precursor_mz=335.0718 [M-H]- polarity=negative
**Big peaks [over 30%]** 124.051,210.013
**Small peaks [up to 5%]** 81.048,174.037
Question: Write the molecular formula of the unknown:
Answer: C15H14ClFN4O2
Question: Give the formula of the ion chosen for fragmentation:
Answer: C15H13ClFN4O2-
Question: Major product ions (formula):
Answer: 210.013 C10H6ClFNO-, 124.051 C5H6N3O-
Question: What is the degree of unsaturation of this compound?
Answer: 10
Question: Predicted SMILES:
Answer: O=C(Cc1ccn[nH]1)NC1CC(=O)N(c2ccc(Cl)c(F)c2)C1
Question: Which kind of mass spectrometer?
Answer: Bruker timsTOF Pro 2
Question: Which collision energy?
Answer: 20 eV
Question: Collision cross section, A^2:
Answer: 187.4
